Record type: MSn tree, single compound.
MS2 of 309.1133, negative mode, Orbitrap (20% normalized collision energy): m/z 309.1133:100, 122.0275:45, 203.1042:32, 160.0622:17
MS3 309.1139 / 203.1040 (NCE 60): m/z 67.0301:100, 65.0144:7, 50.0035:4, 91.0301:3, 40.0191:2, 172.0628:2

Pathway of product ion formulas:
C12H17N6O2S-, minus C3H6O2S gives C9H11N6-
Ion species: [M-H]-. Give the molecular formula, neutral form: C12H18N6O2S. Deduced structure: CCCS(=O)(=O)NCCNc1ccc(-n2cccn2)nn1.
